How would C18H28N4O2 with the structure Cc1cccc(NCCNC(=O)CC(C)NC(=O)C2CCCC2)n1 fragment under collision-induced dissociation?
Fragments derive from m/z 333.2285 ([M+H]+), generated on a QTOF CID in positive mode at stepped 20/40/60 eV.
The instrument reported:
dominant (over 30%): m/z 333.2292 [C18H29N4O2+] / 135.0921 [C8H11N2+]
intermediate (5 to 30%): m/z 112.0759 [C6H10NO+] / 176.1188 [C10H14N3+] / 202.1343 [C12H16N3+] / 315.2181 [C18H27N4O+] / 86.0600 [C4H8NO+] / 152.1189 [C8H14N3+] / 69.0699 [C5H9+] / 92.0496 [C6H6N+] / 109.0762 [C6H9N2+] / 220.1449 [C12H18N3O+]
CCS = 178.7
